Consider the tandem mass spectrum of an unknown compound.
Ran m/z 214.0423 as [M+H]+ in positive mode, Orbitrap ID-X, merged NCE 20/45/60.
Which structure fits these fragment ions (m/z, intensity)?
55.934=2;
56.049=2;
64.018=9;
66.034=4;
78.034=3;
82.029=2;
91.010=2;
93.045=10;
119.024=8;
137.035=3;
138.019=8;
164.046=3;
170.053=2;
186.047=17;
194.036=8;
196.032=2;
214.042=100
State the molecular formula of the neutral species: C8H5F2N3O2
Which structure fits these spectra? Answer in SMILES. O=C(O)c1ccc2nnc(C(F)F)n2c1
